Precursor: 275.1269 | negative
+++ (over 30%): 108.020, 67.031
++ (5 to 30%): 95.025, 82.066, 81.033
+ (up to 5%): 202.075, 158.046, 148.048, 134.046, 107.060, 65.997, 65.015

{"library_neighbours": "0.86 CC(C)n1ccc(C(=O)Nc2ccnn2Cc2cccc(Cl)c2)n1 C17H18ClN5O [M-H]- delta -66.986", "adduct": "[M-H]-", "formula": "C12H16N6O2", "precursor_ion": "C12H15N6O2-", "smiles": "CC(C)n1nccc1C(=O)Nc1cnn(CC(N)=O)c1", "instrument": "Bruker timsTOF Pro 2", "collision_energy": "60 eV", "ccs": "169.0"}
